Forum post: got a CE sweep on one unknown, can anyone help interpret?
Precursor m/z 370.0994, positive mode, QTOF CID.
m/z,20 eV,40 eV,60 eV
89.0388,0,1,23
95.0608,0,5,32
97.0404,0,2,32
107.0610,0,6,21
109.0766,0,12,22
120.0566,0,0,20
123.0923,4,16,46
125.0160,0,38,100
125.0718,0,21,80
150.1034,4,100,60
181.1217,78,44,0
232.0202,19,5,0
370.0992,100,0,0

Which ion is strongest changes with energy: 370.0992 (C16H21ClN3O3S+) at the low end, 125.0160 (C7H6Cl+) at the high end.
Which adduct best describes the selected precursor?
[M+H]+
Major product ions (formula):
232.0202 C9H11ClNO2S+, 150.1034 C8H12N3+, 125.0718 C6H9N2O+, 125.0160 C7H6Cl+, 123.0923 C7H11N2+, 109.0766 C6H9N2+, 107.0610 C6H7N2+, 97.0404 C4H5N2O+
What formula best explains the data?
C16H20ClN3O3S
Give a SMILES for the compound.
c1cc(C)c(Cl)c(S(=O)(=O)N2CCOC(c3cnn(CC)c3)C2)c1
